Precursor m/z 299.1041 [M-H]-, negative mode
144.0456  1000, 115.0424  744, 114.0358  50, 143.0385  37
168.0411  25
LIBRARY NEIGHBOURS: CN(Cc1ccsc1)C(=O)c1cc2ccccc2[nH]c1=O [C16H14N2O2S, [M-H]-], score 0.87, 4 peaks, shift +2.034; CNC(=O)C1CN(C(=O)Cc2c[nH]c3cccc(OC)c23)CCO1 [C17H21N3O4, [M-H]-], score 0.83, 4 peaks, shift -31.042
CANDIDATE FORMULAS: C8H18ClFN6O3 (+0.3 ppm), C9H16N8O2S (-1.1 ppm), C16H16N2O4 (+1.2 ppm), C14H21O5P (-4.3 ppm); 42 CHNOPSFCl formulas within 10 ppm
FORMULA: C16H16N2O4
FRAGMENTS: 144.0456 C9H6NO-; 143.0385 C9H5NO-; 115.0424 C8H5N-; 114.0358 C8H4N-
SMILES: COc1nc(C(=O)NCC2(C(=O)O)CC2)cc2ccccc12
INSTRUMENT: Bruker timsTOF Pro 2
COLLISION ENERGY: 60 eV
CCS: 237.2
